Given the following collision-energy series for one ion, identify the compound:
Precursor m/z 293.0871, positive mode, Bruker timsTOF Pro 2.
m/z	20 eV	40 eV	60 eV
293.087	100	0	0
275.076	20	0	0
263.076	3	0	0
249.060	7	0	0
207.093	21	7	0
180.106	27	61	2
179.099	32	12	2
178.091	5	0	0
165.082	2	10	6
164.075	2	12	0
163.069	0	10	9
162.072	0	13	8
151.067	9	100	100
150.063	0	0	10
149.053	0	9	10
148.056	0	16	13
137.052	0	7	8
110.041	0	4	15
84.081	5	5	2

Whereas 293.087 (C13H14FN4OS+) is the most intense fragment under gentle conditions, 151.067 (C8H8FN2+) prevails under harsh ones.
How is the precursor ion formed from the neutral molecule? [M+H]+. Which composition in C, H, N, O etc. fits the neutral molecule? C13H13FN4OS. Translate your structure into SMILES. CN1CCCN(C(=O)c2cnsn2)c2cc(F)ccc21.
